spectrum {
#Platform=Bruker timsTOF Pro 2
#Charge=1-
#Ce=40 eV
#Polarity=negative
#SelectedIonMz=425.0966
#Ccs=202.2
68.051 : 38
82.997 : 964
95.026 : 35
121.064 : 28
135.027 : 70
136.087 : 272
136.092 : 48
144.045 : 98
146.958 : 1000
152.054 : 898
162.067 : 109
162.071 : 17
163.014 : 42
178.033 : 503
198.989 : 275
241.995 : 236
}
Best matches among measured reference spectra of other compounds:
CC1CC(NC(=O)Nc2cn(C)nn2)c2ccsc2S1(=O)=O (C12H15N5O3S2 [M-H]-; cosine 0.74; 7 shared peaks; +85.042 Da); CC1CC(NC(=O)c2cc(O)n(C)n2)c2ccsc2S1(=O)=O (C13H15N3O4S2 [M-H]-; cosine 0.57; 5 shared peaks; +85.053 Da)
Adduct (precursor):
[M+HCOO]-
Top-ranked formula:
C16H20N4O3S2
Annotation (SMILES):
CC1CC(NC(=O)Nc2cn(C)nc2C2CC2)c2ccsc2S1(=O)=O
